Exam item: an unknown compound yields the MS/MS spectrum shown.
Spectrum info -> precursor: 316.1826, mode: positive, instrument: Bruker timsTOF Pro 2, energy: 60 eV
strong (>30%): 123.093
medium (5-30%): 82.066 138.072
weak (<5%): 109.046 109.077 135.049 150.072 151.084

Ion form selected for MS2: [M+H]+. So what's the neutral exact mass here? 315.1747. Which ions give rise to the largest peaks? 138.072 C8H9FN+; 82.066 C5H8N+. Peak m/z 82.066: C5H8N+. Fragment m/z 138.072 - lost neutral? C10H14N2O. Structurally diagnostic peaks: 109.046 = fluorobenzyl. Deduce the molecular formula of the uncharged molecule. C18H22FN3O. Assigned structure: Cc1ccc(F)c2c1N(C(=O)Cc1c(C)nn(C)c1C)CCC2.
